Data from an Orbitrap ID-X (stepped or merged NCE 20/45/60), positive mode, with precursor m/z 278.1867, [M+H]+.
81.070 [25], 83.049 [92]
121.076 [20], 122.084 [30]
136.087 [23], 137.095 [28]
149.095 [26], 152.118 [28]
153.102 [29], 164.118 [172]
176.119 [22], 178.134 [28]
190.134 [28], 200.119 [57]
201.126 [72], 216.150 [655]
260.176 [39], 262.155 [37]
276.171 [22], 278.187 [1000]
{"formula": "C15H23N3O2", "fragments": "260.176 C15H22N3O+, 216.150 C13H18N3+, 200.119 C12H14N3+, 164.118 C9H14N3+, 83.049 C5H7O+", "rdbe": "6", "smiles": "Cc1cc(C(C)C)nc(N2CCC(CC(=O)O)CC2)n1"}
